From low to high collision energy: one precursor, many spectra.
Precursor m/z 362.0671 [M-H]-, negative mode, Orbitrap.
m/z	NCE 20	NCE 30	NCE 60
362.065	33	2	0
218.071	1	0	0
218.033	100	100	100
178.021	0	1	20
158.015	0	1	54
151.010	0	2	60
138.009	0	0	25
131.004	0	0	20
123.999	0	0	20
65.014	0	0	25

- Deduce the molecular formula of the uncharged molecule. C16H9F4N5O
- SMILES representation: N#Cc1ccc(NC(=O)c2cc3nc(C(F)F)cc(C(F)F)n3n2)cc1
